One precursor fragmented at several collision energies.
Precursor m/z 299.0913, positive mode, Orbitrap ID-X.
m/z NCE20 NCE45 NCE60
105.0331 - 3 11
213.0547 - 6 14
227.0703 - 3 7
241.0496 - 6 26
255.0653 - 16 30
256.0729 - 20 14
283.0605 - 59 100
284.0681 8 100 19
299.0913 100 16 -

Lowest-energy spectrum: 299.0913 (C17H15O5+) on top. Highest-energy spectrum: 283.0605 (C16H11O5+) on top.
{"adduct": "[M+H]+", "fragments": "284.0681 C16H12O5+; 283.0605 C16H11O5+; 256.0729 C15H12O4+; 255.0653 C15H11O4+; 241.0496 C14H9O4+", "formula": "C17H14O5", "class": "Flavonoids", "smiles": "COc1cc(O)c2c(=O)c(OC)c(-c3ccccc3)oc2c1", "name": "5-Hydroxy-3,7-dimethoxyflavone", "main_family": "Zingiberaceae"}
